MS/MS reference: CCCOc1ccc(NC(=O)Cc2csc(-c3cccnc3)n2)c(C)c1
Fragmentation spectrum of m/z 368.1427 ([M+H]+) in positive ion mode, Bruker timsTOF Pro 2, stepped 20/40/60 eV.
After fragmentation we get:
major [30-100%]: [175.033 [C9H7N2S+] / 203.028 [C10H7N2OS+] / 368.144 [C20H22N3O2S+]]
moderate [5-30%]: [70.995 / 166.123 [C10H16NO+] / 350.133 [C20H20N3OS+]]
